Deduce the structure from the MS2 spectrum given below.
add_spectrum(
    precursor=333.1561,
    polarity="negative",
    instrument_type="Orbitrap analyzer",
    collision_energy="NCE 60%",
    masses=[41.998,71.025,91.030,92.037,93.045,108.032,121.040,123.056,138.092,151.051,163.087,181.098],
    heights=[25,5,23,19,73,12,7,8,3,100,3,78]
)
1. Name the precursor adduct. [M-H]-
2. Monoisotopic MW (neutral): 334.1641
3. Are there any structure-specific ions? 41.998 = cyanate
4. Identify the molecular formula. C16H22N4O4
5. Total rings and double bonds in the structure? 8
6. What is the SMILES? COC(=O)c1cccc(NC(=O)CNC2(C(N)=O)CCCCC2)n1
